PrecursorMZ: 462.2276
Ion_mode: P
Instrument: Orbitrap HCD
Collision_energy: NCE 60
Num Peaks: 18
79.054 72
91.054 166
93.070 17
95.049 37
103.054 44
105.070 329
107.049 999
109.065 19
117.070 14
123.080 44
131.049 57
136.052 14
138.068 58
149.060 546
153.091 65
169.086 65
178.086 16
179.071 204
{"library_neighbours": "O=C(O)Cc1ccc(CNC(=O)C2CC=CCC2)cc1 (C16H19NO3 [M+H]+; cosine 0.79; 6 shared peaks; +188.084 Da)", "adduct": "[M+H]+", "formula": "C28H31NO5", "smiles": "COc1cc(C(=O)N(CCCc2ccccc2)Cc2ccc(CC(=O)O)cc2)cc(OC)c1C"}
